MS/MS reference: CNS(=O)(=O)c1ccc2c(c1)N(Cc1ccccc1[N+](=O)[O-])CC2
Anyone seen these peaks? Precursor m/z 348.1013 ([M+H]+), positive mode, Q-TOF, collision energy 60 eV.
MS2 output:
77.0393 2 C6H5+
78.0468 12 C6H6+
89.0390 2 C7H5+
90.0471 2 C7H6+
91.0550 9 C7H7+
116.0503 5 C8H6N+
117.0581 16 C8H7N+
118.0661 100 C8H8N+
132.0691 4 C8H8N2+
147.0923 6 C9H11N2+
206.0913 4
207.0923 2 C14H11N2+
